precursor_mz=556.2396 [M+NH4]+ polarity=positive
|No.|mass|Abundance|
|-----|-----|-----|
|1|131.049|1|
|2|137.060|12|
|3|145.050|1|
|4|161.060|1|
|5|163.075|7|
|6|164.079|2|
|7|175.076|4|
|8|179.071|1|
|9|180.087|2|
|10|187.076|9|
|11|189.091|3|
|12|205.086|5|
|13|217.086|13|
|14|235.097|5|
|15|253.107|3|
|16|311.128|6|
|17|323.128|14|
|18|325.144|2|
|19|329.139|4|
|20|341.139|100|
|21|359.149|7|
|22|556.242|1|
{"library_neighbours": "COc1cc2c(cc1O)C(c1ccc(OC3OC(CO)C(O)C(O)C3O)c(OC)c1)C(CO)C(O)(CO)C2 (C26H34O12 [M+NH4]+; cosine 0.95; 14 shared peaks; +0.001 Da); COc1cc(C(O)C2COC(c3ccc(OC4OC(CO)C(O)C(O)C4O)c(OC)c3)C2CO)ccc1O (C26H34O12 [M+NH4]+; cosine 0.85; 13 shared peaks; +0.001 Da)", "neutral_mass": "538.2050", "formula": "C26H34O12", "fragments": "341.139 C20H21O5+; 323.128 C20H19O4+; 217.086 C13H13O3+", "np_class": "Shikimates and Phenylpropanoids / Lignans / Furanoid lignans", "smiles": "COc1cc(CC2(O)COC(c3ccc(OC4OC(CO)C(O)C(O)C4O)c(OC)c3)C2CO)ccc1O", "name": "Olivil 4'-O-beta-D-glucopyranoside", "reported_from": "Eucommia ulmoides, Cerbera manghas", "instrument": "Orbitrap ID-X", "collision_energy": "NCE 15%"}
